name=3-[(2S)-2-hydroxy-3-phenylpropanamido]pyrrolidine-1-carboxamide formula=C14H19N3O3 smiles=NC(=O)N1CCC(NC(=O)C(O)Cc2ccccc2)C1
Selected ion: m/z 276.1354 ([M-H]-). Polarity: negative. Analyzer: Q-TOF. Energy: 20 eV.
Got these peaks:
276.136 7 C14H18N3O3-
258.125 7 C14H16N3O2-
233.130 32 C13H17N2O2-
215.119 100 C13H15N2O-
184.072 14 C7H10N3O3-
141.067 37 C6H9N2O2-
